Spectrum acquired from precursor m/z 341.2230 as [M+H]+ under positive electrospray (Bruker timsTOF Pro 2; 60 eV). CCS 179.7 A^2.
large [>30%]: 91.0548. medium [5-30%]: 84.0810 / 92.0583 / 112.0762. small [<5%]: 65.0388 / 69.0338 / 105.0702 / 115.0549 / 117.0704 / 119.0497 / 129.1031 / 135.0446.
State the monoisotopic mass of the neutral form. 340.2151
Top-ranked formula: C21H28N2O2
Interpreted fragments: 112.0762 C6H10NO+, 91.0548 C7H7+, 84.0810 C5H10N+
Any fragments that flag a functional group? 91.0548 = benzyl/tropylium, 84.0810 = tetrahydropyridinium (piperidine type)
Which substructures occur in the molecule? amide, benzene ring, piperidine
Proposed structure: O=C(NC(Cc1ccccc1)C1CC1)C1CCCN(C(=O)C2CC2)C1
